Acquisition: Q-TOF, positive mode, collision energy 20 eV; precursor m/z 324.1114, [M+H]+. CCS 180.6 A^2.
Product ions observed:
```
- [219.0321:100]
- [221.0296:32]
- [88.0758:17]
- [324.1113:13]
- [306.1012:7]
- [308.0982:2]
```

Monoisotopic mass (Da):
323.1037
What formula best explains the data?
C15H18ClN3O3
What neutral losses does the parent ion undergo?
H2O (water) to 306.1012
Compound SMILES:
Cc1nn(-c2ccc(Cl)cc2)cc1C(=O)NC(C)(CO)CO
